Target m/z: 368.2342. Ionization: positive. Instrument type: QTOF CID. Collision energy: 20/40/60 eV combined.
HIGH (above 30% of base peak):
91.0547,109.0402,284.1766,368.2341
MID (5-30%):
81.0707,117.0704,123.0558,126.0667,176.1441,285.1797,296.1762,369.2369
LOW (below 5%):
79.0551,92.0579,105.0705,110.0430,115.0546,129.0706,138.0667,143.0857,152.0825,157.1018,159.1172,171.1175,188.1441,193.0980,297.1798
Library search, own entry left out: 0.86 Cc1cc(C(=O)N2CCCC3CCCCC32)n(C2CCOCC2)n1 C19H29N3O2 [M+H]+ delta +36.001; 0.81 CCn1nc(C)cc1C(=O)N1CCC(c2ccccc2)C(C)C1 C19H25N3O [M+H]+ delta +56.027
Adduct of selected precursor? [M+H]+
How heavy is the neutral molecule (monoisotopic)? 367.2260
Candidate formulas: C22H29N3O2 (+2.6 ppm), C12H27F2N9O2 (+3.7 ppm), C17H35FNO4P (-5.0 ppm), C15H34N3O5P (+9.0 ppm), C16H34FN3O3S (-9.7 ppm); 32 CHNOPSFCl formulas within 10 ppm
Formula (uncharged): C22H29N3O2
Assigned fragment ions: 296.1762 C18H22N3O+, 284.1766 C17H22N3O+, 126.0667 C5H8N3O+, 109.0402 C5H5N2O+, 91.0547 C7H7+
Signature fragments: 91.0547 = benzyl/tropylium
Compound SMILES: Cc1cc(C(=O)NCC2CCCC2c2ccccc2)n(C2CCOCC2)n1
